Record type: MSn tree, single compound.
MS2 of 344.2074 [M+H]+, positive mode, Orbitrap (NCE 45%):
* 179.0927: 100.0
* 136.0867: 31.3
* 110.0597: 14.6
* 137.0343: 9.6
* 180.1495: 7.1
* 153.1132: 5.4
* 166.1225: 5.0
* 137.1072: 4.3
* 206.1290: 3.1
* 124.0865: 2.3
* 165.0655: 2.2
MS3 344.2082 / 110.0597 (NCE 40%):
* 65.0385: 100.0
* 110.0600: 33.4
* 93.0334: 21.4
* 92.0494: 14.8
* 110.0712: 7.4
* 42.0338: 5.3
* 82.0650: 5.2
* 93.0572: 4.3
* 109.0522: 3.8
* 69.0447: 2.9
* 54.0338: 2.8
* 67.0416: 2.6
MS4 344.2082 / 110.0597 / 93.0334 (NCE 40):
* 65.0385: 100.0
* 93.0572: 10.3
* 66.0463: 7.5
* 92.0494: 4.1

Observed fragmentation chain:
C18H26N5O2+, minus C12H18N4O gives C6H8NO+, minus H3N gives C6H5O+
Question: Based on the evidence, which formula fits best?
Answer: C18H25N5O2
Question: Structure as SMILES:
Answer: Cc1nc2n(n1)CC(NC(=O)Nc1cccc(OCC(C)C)c1)CC2
